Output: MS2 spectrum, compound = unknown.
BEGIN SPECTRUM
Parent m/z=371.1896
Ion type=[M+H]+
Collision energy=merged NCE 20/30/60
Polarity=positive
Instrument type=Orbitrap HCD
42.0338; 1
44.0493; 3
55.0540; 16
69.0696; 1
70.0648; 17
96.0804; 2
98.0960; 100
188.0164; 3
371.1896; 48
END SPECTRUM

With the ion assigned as [M+H]+, the free molecule has mass 371.1896 - 1.0073 = 370.1823.
31 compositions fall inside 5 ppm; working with C20H26N4OS (-1.1 ppm; RDBE 10).
Assigned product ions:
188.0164 C10H6NOS+, loss of C10H21N3
98.0960 C6H12N+, loss of C14H15N3OS
70.0648 C4H8N+, loss of C16H19N3OS
55.0540 C4H7+, loss of C16H20N4OS
44.0493 C2H6N+, loss of C18H21N3OS
Output: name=1-(1-METHYLPIPERIDIN-4-YL)-4-[6-(THIOPHEN-2-YL)PYRIDINE-3-CARBONYL]PIPERAZINE; formula=C20H26N4OS; smiles=CN1CCC(N2CCN(C(=O)c3ccc(-c4cccs4)nc3)CC2)CC1
